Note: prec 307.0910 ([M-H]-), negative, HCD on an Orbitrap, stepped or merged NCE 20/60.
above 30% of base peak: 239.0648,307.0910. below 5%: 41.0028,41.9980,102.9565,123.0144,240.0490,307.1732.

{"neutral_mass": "308.0983", "candidate_formulas": "C18H16N2OS (-0.2 ppm), C14H19ClF2O3 (-2.6 ppm), C13H11F3N6 (-4.7 ppm), C11H13FN8S (+4.8 ppm); 25 CHNOPSFCl formulas within 5 ppm", "formula": "C18H16N2OS", "fragments": "239.0648 C14H11N2S-", "smiles": "Cc1ccc2sc(-c3ccc(NC(=O)C4CC4)cc3)nc2c1"}
